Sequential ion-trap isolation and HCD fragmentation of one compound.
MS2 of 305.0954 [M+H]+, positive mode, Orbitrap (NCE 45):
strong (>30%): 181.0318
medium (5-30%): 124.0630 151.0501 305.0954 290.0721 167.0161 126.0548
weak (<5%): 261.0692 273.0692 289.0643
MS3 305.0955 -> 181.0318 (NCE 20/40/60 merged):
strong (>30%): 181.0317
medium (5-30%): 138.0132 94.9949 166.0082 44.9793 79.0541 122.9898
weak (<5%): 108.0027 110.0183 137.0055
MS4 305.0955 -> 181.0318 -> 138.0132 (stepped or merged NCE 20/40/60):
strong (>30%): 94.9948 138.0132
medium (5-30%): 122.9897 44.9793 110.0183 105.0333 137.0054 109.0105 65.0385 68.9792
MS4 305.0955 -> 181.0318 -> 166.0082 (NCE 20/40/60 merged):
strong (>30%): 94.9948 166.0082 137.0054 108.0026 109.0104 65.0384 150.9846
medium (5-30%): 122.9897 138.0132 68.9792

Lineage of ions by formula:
C15H17N2O3S+ -(C6H8N2O)-> C9H9O2S+ -(C2H3O)-> C7H6OS+
C15H17N2O3S+ -(C6H8N2O)-> C9H9O2S+ -(CH3)-> C8H6O2S+
Elemental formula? C15H16N2O3S. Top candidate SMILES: COc1ccc(NC(=O)c2ccc(SC)cc2OC)cn1. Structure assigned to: 2-methoxy-N-(6-methoxy-3-pyridinyl)-4-(methylsulfanyl)benzamide.
